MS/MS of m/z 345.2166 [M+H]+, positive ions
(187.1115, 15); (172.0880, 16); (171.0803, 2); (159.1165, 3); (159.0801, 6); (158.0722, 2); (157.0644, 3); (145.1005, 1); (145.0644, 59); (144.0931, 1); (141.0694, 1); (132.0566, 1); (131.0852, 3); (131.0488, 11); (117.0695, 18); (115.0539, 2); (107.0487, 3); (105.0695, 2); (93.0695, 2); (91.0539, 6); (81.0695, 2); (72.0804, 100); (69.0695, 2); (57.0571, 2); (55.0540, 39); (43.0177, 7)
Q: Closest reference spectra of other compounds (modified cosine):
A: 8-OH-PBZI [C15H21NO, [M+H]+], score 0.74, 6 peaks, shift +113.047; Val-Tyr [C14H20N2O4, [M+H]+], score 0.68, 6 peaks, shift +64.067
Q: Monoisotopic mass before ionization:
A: 344.2100
Q: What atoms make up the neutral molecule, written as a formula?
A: C20H28N2O3
Q: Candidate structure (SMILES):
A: Cc1c(C(NC(=O)NC2CCC(O)CC2)C(C)C)oc2ccccc12
Q: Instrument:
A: Orbitrap ID-X
Q: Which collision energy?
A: NCE 60%
